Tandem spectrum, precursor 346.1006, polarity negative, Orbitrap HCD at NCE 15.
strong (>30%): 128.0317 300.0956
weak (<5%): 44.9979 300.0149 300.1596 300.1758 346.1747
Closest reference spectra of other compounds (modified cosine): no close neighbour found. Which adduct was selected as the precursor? [M+HCOO]-. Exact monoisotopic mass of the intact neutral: 301.1027. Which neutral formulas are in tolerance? C16H13F2N3O (-0.9 ppm), C10H21ClFN3O2S (-1.0 ppm), C12H25Cl2NOS (-3.3 ppm); 22 CHNOPSFCl formulas within 5 ppm. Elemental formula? C16H13F2N3O. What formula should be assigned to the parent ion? C17H14F2N3O3-. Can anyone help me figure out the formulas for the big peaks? 300.0956 C16H12F2N3O-, 128.0317 C6H4F2N-. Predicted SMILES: c12ccccc1c(NC(=O)Nc1ccc(F)c(F)c1)cn2C. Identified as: 1-(3,4-difluorophenyl)-3-(1-methyl-1H-indol-3-yl)urea.
